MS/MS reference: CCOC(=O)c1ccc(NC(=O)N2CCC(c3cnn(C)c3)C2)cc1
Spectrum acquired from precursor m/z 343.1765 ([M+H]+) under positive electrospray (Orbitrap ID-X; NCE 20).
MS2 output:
# Large (over 30%)
151.0750, 152.1179, 297.1347, 343.1760
# Medium (5 to 30%)
97.0643, 123.0911, 135.0912, 146.0234, 150.1020, 178.0972, 228.0583, 315.1448
